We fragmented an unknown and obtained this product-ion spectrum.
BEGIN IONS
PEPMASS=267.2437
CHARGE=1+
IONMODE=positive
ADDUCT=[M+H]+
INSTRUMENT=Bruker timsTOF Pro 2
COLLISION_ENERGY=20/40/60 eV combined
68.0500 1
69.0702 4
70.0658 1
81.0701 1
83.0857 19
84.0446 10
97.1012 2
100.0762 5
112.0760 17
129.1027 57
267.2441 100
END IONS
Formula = C16H30N2O
Smiles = C1C(C)(C)CC(NCCC2CCC(=O)N2)CC1(C)C
